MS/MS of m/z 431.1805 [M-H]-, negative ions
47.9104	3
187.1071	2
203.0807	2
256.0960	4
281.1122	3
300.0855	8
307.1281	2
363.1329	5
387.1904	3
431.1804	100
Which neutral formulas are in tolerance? C19H28N8S2 (-0.1 ppm), C21H31F2O5P (+0.1 ppm), C20H34Cl2N4S (-0.8 ppm), C18H32F3O6P (-2.5 ppm), C22H28N2O7 (-4.3 ppm); 76 CHNOPSFCl formulas within 5 ppm. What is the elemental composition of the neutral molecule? C22H28N2O7. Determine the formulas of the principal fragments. 363.1329 C21H19N2O4-, 300.0855 C16H14NO5-, 256.0960 C15H14NO3-. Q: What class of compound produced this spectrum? Carboxylic acids and derivatives. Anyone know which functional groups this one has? carboxylic acid; amide; phenol; benzene ring. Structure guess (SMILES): C(Cc1c(C)c2ccc(O)c(C)c2oc1=O)C(=O)NCC(=O)NC(CC(C)C)C(=O)O. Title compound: EiM07-28458. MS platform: Orbitrap ID-X. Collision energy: NCE 20%.
